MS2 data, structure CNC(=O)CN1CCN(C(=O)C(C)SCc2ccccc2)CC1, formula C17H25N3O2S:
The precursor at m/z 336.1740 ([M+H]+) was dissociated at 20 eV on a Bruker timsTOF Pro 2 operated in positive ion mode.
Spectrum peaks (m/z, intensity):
336.175, int 96 C17H26N3O2S+ | 277.138, int 17 C15H21N2OS+ | 158.129, int 100 C7H16N3O+ | 151.058, int 8 C9H11S+ | 99.092, int 13 C5H11N2+ | 91.055, int 12 C7H7+
